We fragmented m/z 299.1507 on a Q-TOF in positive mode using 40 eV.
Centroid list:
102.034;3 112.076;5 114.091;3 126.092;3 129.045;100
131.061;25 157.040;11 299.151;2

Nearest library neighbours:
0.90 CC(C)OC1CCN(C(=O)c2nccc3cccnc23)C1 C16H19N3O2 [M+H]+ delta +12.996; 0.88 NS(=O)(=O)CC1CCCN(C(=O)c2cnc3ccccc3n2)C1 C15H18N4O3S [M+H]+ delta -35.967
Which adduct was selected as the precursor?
[M+H]+
Top-ranked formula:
C16H18N4O2
Fragment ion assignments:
157.040 C9H5N2O+; 131.061 C8H7N2+; 129.045 C8H5N2+; 114.091 C6H12NO+; 112.076 C6H10NO+
Identify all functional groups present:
amide, tertiary amine, pyridine, morpholine, pyrrolidine
Identify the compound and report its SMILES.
CN1CCOC2CN(C(=O)c3nccc4cccnc34)CC21
